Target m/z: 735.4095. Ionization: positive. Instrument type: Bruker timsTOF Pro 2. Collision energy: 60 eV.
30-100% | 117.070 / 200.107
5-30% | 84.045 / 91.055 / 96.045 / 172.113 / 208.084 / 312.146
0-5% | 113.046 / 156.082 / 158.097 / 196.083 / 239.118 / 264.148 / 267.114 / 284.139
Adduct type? [2M+H]+. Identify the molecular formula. C20H25N5O2. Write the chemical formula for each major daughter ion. 312.146 C16H18N5O2+, 208.084 C8H10N5O2+, 200.107 C13H14NO+, 172.113 C12H14N+, 117.070 C9H9+. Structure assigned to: 1-tert-butyl-N-[5-oxo-1-(2-phenylcyclopropyl)pyrrolidin-3-yl]-1H-1,2,3-triazole-4-carboxamide. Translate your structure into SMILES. CC(C)(C)n1cc(C(=O)NC2CC(=O)N(C3CC3c3ccccc3)C2)nn1.
